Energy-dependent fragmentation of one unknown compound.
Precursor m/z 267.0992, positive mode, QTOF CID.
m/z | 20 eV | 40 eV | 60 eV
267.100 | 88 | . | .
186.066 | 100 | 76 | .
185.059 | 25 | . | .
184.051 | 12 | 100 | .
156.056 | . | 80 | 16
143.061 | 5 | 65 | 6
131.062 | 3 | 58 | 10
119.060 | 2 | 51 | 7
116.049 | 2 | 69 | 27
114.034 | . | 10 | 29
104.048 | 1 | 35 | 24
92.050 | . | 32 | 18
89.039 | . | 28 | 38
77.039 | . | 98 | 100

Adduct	[M+H]+
Formula	C13H10N6O
Smiles	N#CCCn1nnc2c(cnn2-c2ccccc2)c1=O
